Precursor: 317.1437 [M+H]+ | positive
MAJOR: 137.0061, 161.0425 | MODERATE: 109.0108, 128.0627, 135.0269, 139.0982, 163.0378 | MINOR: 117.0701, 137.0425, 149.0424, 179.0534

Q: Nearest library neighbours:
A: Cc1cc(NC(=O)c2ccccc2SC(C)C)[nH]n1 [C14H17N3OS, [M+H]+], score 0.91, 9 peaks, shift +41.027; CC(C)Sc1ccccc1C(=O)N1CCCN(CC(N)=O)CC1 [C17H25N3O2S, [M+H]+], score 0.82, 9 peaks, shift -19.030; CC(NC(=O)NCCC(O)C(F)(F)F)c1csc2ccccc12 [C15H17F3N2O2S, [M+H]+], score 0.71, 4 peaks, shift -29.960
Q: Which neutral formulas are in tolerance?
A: C16H20N4OS (+2.0 ppm), C13H18F2N4O3 (+5.5 ppm), C10H20ClF3N6 (-8.2 ppm); 43 CHNOPSFCl formulas within 10 ppm
Q: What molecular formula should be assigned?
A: C16H20N4OS
Q: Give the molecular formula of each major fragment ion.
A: 161.0425 C10H9S+; 137.0061 C7H5OS+; 135.0269 C8H7S+
Q: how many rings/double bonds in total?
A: 9
Q: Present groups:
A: amide; thioether; benzene ring
Q: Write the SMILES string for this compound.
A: CC(C)Sc1ccccc1C(=O)Nc1nnc2n1CCCC2
Q: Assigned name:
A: 2-(propan-2-ylsulfanyl)-N-{5H,6H,7H,8H-[1,2,4]triazolo[4,3-a]pyridin-3-yl}benzamide
Q: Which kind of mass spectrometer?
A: Bruker timsTOF Pro 2
Q: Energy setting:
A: 40 eV
Q: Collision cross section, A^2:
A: 171.6
